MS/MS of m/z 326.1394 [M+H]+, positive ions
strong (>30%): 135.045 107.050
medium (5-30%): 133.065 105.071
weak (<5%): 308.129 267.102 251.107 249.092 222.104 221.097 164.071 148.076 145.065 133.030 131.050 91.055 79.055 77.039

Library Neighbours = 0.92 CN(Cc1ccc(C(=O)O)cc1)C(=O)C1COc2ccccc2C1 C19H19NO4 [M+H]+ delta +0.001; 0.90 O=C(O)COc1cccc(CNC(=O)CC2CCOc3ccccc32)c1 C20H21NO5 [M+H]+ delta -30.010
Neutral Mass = 325.1314
Formula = C19H19NO4
Fragments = 267.102 C17H15O3+; 222.104 C16H14O+; 135.045 C8H7O2+; 133.065 C9H9O+; 107.050 C7H7O+; 105.071 C8H9+; 77.039 C6H5+
Diagnostic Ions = 77.039 = phenyl
Smiles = CN(Cc1ccc(C(=O)O)cc1)C(=O)C1CCOc2ccccc21
Instrument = Bruker timsTOF Pro 2
Collision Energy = 40 eV
Ccs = 176.9
